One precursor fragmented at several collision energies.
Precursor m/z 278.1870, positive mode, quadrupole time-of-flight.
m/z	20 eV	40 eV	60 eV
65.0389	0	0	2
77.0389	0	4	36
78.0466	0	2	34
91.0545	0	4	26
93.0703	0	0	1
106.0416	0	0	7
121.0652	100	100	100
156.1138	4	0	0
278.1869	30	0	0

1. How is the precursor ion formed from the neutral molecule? [M+H]+
2. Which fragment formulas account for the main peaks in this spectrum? 121.0652 C8H9O+, 91.0545 C7H7+, 78.0466 C6H6+, 77.0389 C6H5+
3. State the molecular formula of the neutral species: C15H23N3O2
4. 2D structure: COc1ccc(CN2CCCN(CC(N)=O)CC2)cc1
